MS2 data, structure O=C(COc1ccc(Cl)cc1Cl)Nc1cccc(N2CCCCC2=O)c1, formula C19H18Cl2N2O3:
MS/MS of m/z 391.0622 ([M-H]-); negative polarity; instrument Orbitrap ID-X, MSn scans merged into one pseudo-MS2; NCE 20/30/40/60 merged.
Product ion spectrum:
low abundance [0-5%] at m/z 61.0083	391.0611 [C19H17Cl2N2O3-].
less abundant [5-30%] at m/z 89.0033 [C6HO-]	124.9799 [C6H2ClO-].
abundant [30-100%] at m/z 160.9564 [C6H3Cl2O-].
